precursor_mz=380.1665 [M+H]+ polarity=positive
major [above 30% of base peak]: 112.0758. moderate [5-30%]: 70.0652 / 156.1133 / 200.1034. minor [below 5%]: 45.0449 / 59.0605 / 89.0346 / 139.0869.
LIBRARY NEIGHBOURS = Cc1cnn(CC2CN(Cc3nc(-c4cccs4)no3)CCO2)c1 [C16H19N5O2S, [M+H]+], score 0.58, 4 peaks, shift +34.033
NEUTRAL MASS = 379.1591
CANDIDATE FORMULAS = C18H25F4NOS (-0.2 ppm), C14H25N3O9 (+0.4 ppm), C14H24F2N5O3P (+2.0 ppm), C15H23F6NO3 (+2.7 ppm); 39 CHNOPSFCl formulas within 5 ppm
FORMULA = C14H25N3O9
FRAGMENTS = 200.1034 C8H14N3O3+, 156.1133 C7H14N3O+, 112.0758 C6H10NO+
CLASS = Organic oxygen compounds > Organooxygen compounds > Carbohydrates and carbohydrate conjugates
SMILES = CC1OC(OC2C(O)C(O)C(O)C(O)C2O)C(N)CC1N=C(N)C(=O)O
NAME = Kasuminl
MAIN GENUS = Streptomyces
INSTRUMENT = Orbitrap ID-X
COLLISION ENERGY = 20% (normalized)
